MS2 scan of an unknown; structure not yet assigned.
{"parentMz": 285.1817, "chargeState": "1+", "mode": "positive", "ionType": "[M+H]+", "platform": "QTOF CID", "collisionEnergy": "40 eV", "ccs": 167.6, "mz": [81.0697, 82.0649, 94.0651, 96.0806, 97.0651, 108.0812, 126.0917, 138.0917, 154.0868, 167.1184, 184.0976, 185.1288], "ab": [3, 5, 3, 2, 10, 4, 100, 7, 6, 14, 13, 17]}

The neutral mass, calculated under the [M+H]+ assumption, is 285.1817 - 1.0073 = 284.1744 Da.
Got 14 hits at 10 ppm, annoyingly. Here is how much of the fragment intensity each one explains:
C14H24N2O4 +2.9 ppm, 95%
C12H26F2N2OS +3.6 ppm, 7%
C12H21FN6O -5.9 ppm, 75%
C8H25N6O3P +6.5 ppm, 15%
Preferred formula C14H24N2O4 -- +2.9 ppm, RDBE 4, strongest fragment support.
Peak-by-peak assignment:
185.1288 C9H17N2O2+, loss of C5H8O2
184.0976 C9H14NO3+, loss of C5H11NO
167.1184 C9H15N2O+, loss of C5H10O3
126.0917 C7H12NO+, loss of C7H13NO3
97.0651 C6H9O+, loss of C8H16N2O3
Fragment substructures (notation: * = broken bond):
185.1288 *N1CC2COCCC2(C(=O)NC)C1
184.0976 *OCC(=O)N1CC2COCCC2(*)C1
126.0917 *N1CC2COCCC2(*)C1
Thus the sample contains (3aR,7aR)-N-methyl-2-[2-(propan-2-yloxy)acetyl]-octahydropyrano[3,4-c]pyrrole-7a-carboxamide (C14H24N2O4), drawn as CC(C)OCC(=O)N1CC2COCCC2(C(=O)NC)C1.
